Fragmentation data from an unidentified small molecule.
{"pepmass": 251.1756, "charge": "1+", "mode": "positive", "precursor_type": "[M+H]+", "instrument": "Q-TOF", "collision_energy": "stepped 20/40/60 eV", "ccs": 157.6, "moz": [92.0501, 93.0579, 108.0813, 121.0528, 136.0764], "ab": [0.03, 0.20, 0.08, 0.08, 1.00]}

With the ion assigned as [M+H]+, the free molecule has mass 251.1756 - 1.0073 = 250.1683.
Mass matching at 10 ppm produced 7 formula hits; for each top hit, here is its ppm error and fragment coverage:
C14H22N2O2 +0.8 ppm, 100%
C7H22N8S -2.0 ppm, 0%
C9H23ClN6 +4.2 ppm, 78%
C7H19FN8O +6.9 ppm, 92%
Taking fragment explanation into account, C14H22N2O2 ranks highest (+0.8 ppm; RDBE 5).
Interpreting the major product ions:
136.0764 C8H10NO+, loss of C6H13NO
121.0528 C7H7NO+, loss of C7H16NO
108.0813 C7H10N+, loss of C7H13NO2
93.0579 C6H7N+, loss of C8H16NO2
Q: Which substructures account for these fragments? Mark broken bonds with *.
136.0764 *C(=O)c1ccn(C)c1CC
108.0813 *c1ccn(C)c1CC
Formula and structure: C14H22N2O2; C1CC(NC(=O)c2ccn(C)c2CC)C1COC
A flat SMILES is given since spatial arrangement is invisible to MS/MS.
